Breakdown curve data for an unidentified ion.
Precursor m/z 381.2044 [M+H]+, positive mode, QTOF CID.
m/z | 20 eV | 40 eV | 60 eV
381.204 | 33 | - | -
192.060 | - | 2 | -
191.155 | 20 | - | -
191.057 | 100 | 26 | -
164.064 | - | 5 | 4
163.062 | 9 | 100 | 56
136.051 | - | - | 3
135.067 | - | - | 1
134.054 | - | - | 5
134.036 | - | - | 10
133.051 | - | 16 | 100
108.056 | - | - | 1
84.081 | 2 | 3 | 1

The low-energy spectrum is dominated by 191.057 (C8H7N4O2+), the high-energy spectrum by 133.051 (C6H5N4+).
fragments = 191.155 C12H19N2+, 191.057 C8H7N4O2+, 163.062 C7H7N4O+, 134.036 C6H4N3O+, 133.051 C6H5N4+
formula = C20H24N6O2
smiles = c1(=O)c2cnn(C)c2ncn1CC(=O)N1CCC(Nc2cccc(C)c2)CC1
